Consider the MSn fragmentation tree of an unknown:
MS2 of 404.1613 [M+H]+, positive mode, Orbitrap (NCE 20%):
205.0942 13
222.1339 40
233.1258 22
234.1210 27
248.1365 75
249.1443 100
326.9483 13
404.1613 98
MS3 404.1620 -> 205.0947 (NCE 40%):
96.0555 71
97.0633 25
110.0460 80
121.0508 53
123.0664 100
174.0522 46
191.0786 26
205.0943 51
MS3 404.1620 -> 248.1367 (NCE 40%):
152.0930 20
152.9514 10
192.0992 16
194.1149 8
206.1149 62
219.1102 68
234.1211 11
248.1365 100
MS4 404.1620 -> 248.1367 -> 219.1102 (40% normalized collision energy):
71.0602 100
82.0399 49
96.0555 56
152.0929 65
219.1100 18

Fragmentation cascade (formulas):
C16H22N9O2S+ -(C9H13NO2S)-> C7H9N8+
C16H22N9O2S+ -(C7H8O2S)-> C9H14N9+ -(CH3N)-> C8H11N8+
Q: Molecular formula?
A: C16H21N9O2S
Q: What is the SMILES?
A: Cc1ccc(S(=O)(=O)N(c2nc(N(C)C)nc(N(C)C)n2)n2cnnc2)cc1
Q: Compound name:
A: N-[4,6-bis(dimethylamino)-1,3,5-triazin-2-yl]-4-methyl-N-(4H-1,2,4-triazol-4-yl)benzenesulfonamide
